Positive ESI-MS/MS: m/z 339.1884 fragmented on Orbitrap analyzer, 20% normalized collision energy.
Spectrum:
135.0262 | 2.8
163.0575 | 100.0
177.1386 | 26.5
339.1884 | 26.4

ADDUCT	[M+H]+
FORMULA	C21H26N2S
SMILES	c1cccc(CN2CCN(C3CCCSc4ccccc43)CC2)c1
NAME	1-benzyl-4-(2,3,4,5-tetrahydro-1-benzothiepin-5-yl)piperazine
